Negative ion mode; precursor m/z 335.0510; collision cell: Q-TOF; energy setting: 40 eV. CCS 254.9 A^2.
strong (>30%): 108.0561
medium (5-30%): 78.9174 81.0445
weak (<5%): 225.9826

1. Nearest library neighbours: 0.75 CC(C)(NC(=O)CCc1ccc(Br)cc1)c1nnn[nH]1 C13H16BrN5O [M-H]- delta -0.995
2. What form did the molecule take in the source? [M-H]-
3. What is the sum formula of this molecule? C14H17BrN4O
4. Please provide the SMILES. CCc1ccc(Br)cc1C(=O)NC(C)(C)c1c[nH]nn1
